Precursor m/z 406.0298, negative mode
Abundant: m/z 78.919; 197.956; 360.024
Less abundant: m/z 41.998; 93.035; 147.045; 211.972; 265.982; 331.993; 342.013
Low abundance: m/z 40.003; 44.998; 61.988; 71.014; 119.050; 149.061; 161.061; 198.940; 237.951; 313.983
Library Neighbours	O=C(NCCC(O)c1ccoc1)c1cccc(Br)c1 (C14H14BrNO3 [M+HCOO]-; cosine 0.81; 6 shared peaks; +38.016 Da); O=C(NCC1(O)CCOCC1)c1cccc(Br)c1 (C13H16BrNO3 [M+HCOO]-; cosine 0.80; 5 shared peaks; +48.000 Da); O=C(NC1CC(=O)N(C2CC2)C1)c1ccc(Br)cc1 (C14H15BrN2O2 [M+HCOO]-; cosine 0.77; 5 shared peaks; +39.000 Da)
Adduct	[M+HCOO]-
Neutral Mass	361.0314
Formula	C17H16BrNO3
Fragments	360.024 C17H15BrNO3-, 331.993 C15H11BrNO3-, 197.956 C7H5BrNO-, 147.045 C9H7O2-, 78.919 Br-
Smiles	O=C(NCC1(O)CCOc2ccccc21)c1cccc(Br)c1
Instrument	Orbitrap ID-X, MSn scans merged into one pseudo-MS2
Collision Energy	merged NCE 15/20/40/60
